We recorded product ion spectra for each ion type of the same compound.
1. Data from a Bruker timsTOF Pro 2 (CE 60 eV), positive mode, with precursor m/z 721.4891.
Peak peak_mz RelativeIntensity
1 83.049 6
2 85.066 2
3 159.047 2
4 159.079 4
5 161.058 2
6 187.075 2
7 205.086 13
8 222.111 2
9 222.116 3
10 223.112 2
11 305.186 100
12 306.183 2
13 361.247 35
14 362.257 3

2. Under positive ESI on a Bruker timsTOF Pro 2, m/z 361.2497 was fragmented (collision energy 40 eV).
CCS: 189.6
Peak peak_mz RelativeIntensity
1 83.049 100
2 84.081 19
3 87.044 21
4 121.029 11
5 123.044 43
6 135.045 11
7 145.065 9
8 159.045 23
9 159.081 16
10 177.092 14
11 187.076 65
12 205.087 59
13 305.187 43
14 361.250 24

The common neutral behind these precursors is 360.2409 from 721.4891 as [2M+H]+; 360.2424 from 361.2497 as [M+H]+.
formula	C21H32N2O3
fragments	from the [2M+H]+ precursor, 361.247 C21H33N2O3+, 305.186 C17H25N2O3+, 205.086 C12H13O3+, 159.079 C11H11O+, 83.049 C5H7O+
smiles	CC(C)(C)N1CCC(NC(=O)c2ccccc2OCC2CCCO2)CC1
